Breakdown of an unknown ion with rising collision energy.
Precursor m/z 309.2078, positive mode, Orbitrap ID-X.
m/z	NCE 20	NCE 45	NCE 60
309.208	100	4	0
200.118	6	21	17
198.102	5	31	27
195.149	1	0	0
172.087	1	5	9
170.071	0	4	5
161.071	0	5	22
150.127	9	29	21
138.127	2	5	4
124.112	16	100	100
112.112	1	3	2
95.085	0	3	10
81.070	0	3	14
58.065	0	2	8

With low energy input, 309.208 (C19H25N4+) is the prominent product ion; with high energy input, 124.112 (C8H14N+) is.
Adduct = [M+H]+
Fragments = 200.118 C12H14N3+, 198.102 C12H12N3+, 150.127 C10H16N+, 124.112 C8H14N+, 95.085 C7H11+, 81.070 C6H9+
Formula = C19H24N4
Smiles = N#Cc1cc2c(nc1N1CC(N3CC4CCCC4C3)C1)CCC2
Name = 2-(3-{octahydrocyclopenta[c]pyrrol-2-yl}azetidin-1-yl)-5H,6H,7H-cyclopenta[b]pyridine-3-carbonitrile
